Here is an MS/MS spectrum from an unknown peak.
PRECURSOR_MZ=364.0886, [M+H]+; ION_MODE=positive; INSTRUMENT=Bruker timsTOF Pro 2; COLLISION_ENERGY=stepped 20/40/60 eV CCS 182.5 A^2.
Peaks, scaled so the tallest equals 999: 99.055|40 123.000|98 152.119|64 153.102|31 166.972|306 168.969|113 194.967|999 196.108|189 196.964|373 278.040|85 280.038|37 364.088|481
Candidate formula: C17H18ClN3O2S. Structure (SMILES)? O=C(c1cc2c(Cl)cccc2s1)N1CCCC(N2CCNC2=O)C1.
